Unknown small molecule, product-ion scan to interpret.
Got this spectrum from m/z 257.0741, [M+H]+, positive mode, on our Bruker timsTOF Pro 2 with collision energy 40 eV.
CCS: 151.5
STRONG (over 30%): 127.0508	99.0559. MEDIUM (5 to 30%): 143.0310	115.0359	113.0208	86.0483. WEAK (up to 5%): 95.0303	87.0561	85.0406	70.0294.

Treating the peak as [M+H]+ leaves a neutral of 257.0741 - 1.0073 = 256.0668 Da.
Elemental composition C11H10F2N2O3 (+3.4 ppm, RDBE 7), picked from 25 formulas within 10 ppm.
Fragment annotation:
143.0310 C7H5F2O+, loss of C4H6N2O2
115.0359 C6H5F2+, loss of C5H6N2O3
113.0208 C6H3F2+, loss of C5H8N2O3
99.0559 C4H7N2O+, loss of C7H4F2O2
86.0483 C3H6N2O+, loss of C8H5F2O2
85.0406 C3H5N2O+, loss of C8H6F2O2
70.0294 C3H4NO+, loss of C8H7F2NO2
Which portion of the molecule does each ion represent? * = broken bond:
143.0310 *COc1ccc(F)cc1F
115.0359 *c1ccc(F)cc1F
113.0208 *c1ccc(F)cc1F
86.0483 *N1CCNC1=O
Here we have 1-[2-(2,4-difluorophenoxy)acetyl]imidazolidin-2-one, C11H10F2N2O3, whose SMILES is O(CC(=O)N1CCNC1=O)c1ccc(F)cc1F.
